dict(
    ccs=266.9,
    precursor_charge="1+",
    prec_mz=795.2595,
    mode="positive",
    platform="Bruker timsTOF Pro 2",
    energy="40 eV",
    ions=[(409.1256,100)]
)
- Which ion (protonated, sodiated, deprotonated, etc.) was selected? [2M+Na]+
- What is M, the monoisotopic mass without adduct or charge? 386.1354
- Which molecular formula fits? C20H17F3N4O
